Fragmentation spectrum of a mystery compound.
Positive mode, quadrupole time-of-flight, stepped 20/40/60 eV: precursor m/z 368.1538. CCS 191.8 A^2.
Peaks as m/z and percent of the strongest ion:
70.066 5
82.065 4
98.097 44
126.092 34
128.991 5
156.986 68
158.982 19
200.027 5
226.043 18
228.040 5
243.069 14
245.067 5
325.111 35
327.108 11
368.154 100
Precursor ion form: [M+H]+. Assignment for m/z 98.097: C6H12N+. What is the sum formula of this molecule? C18H23ClFN3O2. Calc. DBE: 8. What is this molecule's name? 1-(4-chloro-2-fluorobenzoyl)-4-(2-methylpiperidine-3-carbonyl)piperazine. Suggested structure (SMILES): CC1NCCCC1C(=O)N1CCN(C(=O)c2ccc(Cl)cc2F)CC1.
